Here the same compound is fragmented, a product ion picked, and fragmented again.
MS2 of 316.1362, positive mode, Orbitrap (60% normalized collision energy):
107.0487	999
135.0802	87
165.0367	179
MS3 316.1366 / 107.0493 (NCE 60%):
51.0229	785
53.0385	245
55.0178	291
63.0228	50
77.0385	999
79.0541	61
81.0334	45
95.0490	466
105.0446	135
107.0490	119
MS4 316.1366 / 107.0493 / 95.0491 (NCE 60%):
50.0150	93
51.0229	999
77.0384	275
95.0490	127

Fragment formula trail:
C18H22NO2S+, minus C11H15NOS gives C7H7O+, minus C gives C6H7O+
What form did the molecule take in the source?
[M+H]+
Identify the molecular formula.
C18H21NO2S
Elucidated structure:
CCOc1ccc(CNC(=O)c2cc3c(s2)CCCC3)cc1
